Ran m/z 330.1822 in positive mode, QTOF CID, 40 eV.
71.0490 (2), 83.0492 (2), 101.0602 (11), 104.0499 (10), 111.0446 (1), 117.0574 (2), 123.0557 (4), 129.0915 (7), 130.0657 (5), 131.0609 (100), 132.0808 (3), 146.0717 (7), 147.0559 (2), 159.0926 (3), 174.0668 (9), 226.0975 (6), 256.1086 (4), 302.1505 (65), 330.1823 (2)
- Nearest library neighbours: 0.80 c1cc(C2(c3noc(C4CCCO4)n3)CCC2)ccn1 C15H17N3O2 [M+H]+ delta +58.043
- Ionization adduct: [M+H]+
- Possible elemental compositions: C18H23N3O3 (+3.0 ppm), C10H27N5O5S (+5.0 ppm), C12H24N7O2P (+6.1 ppm); 34 CHNOPSFCl formulas within 10 ppm
- Which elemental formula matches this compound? C18H23N3O3
- Losses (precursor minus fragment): C2H4 (ethylene) to 302.1505
- How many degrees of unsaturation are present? 9
- SMILES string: CCOC1(c2nc(C3(c4ccncc4)CCC3)no2)CCOCC1
